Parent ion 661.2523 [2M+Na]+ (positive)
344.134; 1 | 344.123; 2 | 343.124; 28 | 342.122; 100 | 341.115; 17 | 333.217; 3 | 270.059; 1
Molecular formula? C19H17N3O2. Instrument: Bruker timsTOF Pro 2. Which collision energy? stepped 20/40/60 eV. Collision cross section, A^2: 251.1.
